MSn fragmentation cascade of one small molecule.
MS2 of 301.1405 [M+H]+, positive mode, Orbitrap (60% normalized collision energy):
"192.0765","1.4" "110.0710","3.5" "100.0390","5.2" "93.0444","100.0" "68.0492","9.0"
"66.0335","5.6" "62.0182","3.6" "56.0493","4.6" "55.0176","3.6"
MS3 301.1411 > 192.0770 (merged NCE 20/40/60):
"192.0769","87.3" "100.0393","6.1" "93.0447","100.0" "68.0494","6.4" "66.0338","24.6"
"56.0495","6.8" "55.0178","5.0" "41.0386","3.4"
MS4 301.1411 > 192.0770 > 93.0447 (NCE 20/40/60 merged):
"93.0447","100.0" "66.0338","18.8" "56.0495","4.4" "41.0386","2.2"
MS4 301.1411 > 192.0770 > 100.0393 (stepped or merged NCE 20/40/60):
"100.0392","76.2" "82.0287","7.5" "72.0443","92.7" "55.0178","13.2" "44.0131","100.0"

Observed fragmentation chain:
C14H17N6O2+ -(C5H7N3)-> C9H10N3O2+ -(C4H5NO2)-> C5H5N2+
C14H17N6O2+ -(C5H7N3)-> C9H10N3O2+ -(C5H4N2)-> C4H6NO2+
1. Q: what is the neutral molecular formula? C14H16N6O2
2. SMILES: c1(C=NNC(=O)CCC(=O)NN=Cc2ccc[nH]2)ccc[nH]1
